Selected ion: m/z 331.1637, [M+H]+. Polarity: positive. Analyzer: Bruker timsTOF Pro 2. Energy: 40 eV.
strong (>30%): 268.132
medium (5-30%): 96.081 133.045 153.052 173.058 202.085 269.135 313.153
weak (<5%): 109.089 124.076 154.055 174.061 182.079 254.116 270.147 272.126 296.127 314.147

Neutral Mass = 330.1555
Precursor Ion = C16H22F3N2O2+
Formula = C16H21F3N2O2
Rdbe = 6
Groups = amide, alcohol, tertiary amine, benzene ring, piperidine, trifluoromethyl
Smiles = NC(=O)CC1(O)CCCN(CCc2cccc(C(F)(F)F)c2)C1
